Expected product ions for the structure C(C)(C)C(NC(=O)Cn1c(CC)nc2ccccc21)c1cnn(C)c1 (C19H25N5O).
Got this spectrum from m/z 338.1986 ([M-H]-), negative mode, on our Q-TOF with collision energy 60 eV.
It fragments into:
-----
• 143.062:1000 C9H7N2-
• 144.069:115 C9H8N2-
• 145.077:113 C9H9N2-
• 130.054:65 C8H6N2-
• 117.045:31 C7H5N2-
-----
CCS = 197.9
